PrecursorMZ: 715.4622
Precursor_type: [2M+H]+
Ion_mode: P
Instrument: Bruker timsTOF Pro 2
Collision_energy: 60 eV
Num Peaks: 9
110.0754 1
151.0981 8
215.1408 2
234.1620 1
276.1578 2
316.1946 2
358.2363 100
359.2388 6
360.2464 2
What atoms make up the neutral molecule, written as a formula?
C18H27N7O
Key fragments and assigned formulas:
358.2363 C18H28N7O+; 151.0981 C7H11N4+
Deduced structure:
Cc1nnc2n1CC(C(=O)Nc1cn(C)nc1C1CCCCC1)N(C)C2
